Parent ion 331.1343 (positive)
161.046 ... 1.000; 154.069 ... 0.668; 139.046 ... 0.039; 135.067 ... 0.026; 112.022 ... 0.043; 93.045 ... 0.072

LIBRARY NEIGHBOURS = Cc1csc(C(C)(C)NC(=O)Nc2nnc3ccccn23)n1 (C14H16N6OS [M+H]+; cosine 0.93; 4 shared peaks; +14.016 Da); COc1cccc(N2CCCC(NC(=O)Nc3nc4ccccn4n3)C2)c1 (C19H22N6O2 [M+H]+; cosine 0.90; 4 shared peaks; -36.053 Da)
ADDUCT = [M+H]+
CANDIDATE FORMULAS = C12H27O6PS (+1.3 ppm), C15H18N6OS (+2.3 ppm), C13H23N4O2PS (-2.8 ppm), C17H16F2N4O (-6.6 ppm), C9H18ClF3N8 (-7.5 ppm); 61 CHNOPSFCl formulas within 10 ppm
FORMULA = C15H18N6OS
SMILES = O=C(Nc1nnc2ccccn12)NC(C)(CC)c1nc(C)cs1
INSTRUMENT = Bruker timsTOF Pro 2
COLLISION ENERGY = 40 eV
CCS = 179.6
